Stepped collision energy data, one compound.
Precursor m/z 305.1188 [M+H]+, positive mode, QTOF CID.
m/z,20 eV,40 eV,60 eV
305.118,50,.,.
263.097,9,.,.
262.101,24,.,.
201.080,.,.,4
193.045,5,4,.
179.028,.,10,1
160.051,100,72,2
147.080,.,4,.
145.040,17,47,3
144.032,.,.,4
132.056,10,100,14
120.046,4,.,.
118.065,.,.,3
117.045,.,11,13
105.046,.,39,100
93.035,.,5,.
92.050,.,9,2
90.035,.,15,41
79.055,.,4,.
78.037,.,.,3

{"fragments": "90.035 C6H4N+", "formula": "C13H16N6OS", "smiles": "Nc1nnnn1-c1cccc(C(=O)N2CCCSCC2)c1", "name": "1-[3-(1,4-thiazepane-4-carbonyl)phenyl]-1H-1,2,3,4-tetrazol-5-amine"}
